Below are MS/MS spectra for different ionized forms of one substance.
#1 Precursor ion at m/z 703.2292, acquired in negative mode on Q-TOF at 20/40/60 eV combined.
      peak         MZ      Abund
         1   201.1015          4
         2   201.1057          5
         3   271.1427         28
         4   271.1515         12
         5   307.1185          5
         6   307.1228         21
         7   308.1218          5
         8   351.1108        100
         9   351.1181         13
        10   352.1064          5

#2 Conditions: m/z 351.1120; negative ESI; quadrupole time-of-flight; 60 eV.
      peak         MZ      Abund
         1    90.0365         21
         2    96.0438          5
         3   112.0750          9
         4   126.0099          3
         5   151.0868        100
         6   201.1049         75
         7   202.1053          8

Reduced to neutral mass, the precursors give 352.1182 from 703.2292 as [2M-H]-; 352.1193 from 351.1120 as [M-H]-.
Formula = C17H21ClN2O4
Fragments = from the [2M-H]- precursor, 351.1108 C17H20ClN2O4-, 307.1228 C16H20ClN2O2-, 201.1015 C12H13N2O-
Smiles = CCCC(=O)N1CCCC(C(=O)Nc2ccc(Cl)c(C(=O)O)c2)C1
